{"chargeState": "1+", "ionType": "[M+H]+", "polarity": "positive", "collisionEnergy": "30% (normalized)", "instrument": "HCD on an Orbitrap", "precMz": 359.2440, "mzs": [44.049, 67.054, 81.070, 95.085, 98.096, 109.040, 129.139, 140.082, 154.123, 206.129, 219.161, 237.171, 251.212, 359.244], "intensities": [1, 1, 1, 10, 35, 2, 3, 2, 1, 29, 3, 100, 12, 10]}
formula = C20H30N4O2
smiles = CN(C(=O)C1CC2(CCC2)C1)C1CCCN(C(=O)Cc2ccn[nH]2)CC1
